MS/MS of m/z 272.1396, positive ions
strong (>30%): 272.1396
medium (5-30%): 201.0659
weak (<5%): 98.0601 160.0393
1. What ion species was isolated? [M+H]+
2. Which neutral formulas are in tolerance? C15H17N3O2 (+0.9 ppm), C8H17N9S (-1.6 ppm), C12H21ClF3N (+3.2 ppm), C12H18FN3O3 (-3.3 ppm), C7H21N5O4S (+3.3 ppm); 9 CHNOPSFCl formulas within 5 ppm
3. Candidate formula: C15H17N3O2
4. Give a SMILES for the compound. Cc1nnc(Cc2ccc(C(=O)N3CCCC3)cc2)o1
5. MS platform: Orbitrap ID-X
6. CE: NCE 20%
